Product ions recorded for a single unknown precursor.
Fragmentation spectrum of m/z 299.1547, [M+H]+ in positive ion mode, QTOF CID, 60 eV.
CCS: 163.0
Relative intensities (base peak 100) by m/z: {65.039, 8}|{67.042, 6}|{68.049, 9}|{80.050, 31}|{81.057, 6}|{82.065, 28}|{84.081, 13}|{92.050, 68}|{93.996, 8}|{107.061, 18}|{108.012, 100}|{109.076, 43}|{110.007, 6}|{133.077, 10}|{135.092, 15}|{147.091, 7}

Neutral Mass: 298.1463
Diagnostic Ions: 84.081 = tetrahydropyridinium (piperidine type)
Formula: C13H22N4O2S
Groups: aniline nitrogen; sulfonamide; pyridine; piperidine
Name: N,N-dimethyl-4-[(6-methylpyridin-2-yl)amino]piperidine-1-sulfonamide
Smiles: Cc1cccc(NC2CCN(S(=O)(=O)N(C)C)CC2)n1
